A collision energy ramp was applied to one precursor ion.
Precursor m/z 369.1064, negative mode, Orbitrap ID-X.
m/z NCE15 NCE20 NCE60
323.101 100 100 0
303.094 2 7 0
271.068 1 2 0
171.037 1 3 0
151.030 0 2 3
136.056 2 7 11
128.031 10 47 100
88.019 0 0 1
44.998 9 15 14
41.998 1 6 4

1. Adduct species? [M+HCOO]-
2. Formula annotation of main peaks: 323.101 C16H14F3N2O2-
3. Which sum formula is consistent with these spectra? C16H15F3N2O2
4. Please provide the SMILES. COC(CNC(=O)Nc1c(F)cccc1F)c1cccc(F)c1
